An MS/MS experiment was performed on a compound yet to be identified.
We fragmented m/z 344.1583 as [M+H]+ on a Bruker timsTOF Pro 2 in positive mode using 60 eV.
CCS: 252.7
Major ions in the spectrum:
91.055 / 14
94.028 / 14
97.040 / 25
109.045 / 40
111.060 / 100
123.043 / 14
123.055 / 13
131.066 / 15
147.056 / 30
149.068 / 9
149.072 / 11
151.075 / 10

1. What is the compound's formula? C16H20F3N3O2
2. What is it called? 6-{1-[3-(trifluoromethyl)cyclohexanecarbonyl]pyrrolidin-2-yl}pyridazin-3-ol
3. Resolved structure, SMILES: C1CCN(C(=O)C2CCCC(C(F)(F)F)C2)C1c1ccc(O)nn1
